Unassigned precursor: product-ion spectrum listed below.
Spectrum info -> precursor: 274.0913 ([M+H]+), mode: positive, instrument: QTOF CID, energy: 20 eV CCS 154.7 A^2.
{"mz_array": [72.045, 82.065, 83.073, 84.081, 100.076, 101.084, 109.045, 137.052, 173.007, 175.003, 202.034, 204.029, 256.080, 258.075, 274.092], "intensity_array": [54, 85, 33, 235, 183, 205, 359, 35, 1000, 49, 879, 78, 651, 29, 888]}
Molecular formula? C12H16FNO3S
Moieties: alcohol; sulfonamide; benzene ring; piperidine; aryl fluoride
What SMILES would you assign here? Cc1cc(F)ccc1S(=O)(=O)N1CCC(O)CC1
Identify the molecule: 1-(4-fluoro-2-methylbenzenesulfonyl)piperidin-4-ol
